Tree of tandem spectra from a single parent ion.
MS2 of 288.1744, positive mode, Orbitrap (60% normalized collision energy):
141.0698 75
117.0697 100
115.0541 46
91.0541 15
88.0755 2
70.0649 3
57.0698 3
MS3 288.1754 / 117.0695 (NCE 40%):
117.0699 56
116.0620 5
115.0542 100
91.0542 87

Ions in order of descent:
C21H22N+, minus C12H13N gives C9H9+
ADDUCT: [M+H]+
FORMULA: C21H21N
SMILES: CN(CC=Cc1ccccc1)Cc1cccc2ccccc12
NAME: Naftifine
